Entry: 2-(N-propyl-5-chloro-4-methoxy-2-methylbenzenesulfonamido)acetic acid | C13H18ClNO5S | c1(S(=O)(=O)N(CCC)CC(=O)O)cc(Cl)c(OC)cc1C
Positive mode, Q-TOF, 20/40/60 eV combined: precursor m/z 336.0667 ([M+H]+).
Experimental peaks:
72.081 / 34 C4H10N+; 91.055 / 19 C7H7+; 105.034 / 31 C7H5O+; 112.008 / 21 CH6NO3S+; 125.016 / 33 C7H6Cl+; 155.026 / 100 C8H8ClO+; 171.021 / 28; 218.988 / 62 C8H8ClO3S+
